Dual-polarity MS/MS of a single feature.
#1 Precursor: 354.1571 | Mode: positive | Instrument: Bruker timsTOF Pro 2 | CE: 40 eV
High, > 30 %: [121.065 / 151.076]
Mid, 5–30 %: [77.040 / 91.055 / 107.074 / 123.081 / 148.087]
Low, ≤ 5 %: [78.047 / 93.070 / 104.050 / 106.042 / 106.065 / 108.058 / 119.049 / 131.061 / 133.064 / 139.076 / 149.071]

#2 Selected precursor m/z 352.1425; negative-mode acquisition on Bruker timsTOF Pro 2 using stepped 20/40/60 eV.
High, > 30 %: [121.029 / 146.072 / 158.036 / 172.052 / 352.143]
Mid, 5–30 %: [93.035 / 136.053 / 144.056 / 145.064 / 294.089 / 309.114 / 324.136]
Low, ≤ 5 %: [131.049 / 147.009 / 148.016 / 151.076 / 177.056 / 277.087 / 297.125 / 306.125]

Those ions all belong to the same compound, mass 353.1498 from 354.1571 as [M+H]+; 353.1498 from 352.1425 as [M-H]-.
Q: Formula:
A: C18H19N5O3
Q: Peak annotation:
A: from the [M+H]+ precursor, 151.076 C9H11O2+; 123.081 C8H11O+; 121.065 C8H9O+; 91.055 C7H7+; 77.040 C6H5+
Q: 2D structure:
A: COc1ccc(OC)c(CC(=O)Nc2ccc(C)c(-n3cnnn3)c2)c1
